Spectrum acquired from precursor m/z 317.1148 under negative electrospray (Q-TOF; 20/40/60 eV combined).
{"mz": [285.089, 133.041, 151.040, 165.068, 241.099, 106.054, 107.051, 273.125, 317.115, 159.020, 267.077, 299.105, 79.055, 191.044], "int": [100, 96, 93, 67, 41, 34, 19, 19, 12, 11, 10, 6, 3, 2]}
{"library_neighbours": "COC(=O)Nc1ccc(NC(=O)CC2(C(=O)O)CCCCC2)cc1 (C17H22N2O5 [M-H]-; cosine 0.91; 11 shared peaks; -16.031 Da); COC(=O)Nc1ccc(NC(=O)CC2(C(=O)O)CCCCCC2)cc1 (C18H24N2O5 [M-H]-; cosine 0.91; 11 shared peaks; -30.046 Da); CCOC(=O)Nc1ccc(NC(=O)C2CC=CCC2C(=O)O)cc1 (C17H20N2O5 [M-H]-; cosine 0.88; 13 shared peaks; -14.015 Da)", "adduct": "[M-H]-", "candidate_formulas": "C16H18N2O5 (+1.6 ppm), C19H23ClS (+3.7 ppm), C13H22N2O5S (-9.0 ppm), C12H19F5N2S (+10.0 ppm); 57 CHNOPSFCl formulas within 10 ppm", "formula": "C16H18N2O5", "groups": "carboxylic acid, amide, methoxy, carbamate, benzene ring", "smiles": "COC(=O)Nc1cccc(NC(=O)C2CC=CCC2C(=O)O)c1", "name": "6-({3-[(methoxycarbonyl)amino]phenyl}carbamoyl)cyclohex-3-ene-1-carboxylic acid"}
